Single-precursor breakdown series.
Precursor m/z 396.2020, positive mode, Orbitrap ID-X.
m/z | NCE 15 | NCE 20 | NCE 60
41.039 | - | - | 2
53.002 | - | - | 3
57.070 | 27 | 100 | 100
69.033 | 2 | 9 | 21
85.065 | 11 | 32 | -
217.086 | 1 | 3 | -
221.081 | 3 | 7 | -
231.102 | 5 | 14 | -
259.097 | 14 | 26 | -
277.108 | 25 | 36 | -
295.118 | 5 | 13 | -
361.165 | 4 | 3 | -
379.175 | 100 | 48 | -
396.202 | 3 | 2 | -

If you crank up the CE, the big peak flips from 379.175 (C20H27O7+) to 57.070 (C4H9+).
Selected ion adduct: [M+NH4]+. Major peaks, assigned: 379.175 C20H27O7+; 295.118 C15H19O6+; 277.108 C15H17O5+; 259.097 C15H15O4+; 231.102 C14H15O3+; 85.065 C5H9O+; 69.033 C4H5O+; 57.070 C4H9+. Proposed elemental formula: C20H26O7. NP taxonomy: Terpenoids; Sesquiterpenoids. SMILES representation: C=C1C(=O)OC2C1CC(=O)C(C)C(O)(C(=O)C=CC)C2OC(=O)C(C)CC. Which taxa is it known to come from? Ratibida columnifera.
